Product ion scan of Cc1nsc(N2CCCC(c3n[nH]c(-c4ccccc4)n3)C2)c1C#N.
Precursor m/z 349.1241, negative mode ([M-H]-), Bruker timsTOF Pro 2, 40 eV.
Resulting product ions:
* 65.015 -> 7 [C3HN2-]
* 138.013 -> 100 [C5H4N3S-]
* 157.064 -> 61 [C9H7N3-]
* 198.104 -> 69 [C12H12N3-]
* 210.103 -> 15 [C13H12N3-]
* 225.115 -> 13 [C13H13N4-]
* 333.093 -> 10 [C17H13N6S-]
* 349.126 -> 59 [C18H17N6S-]
CCS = 191.1
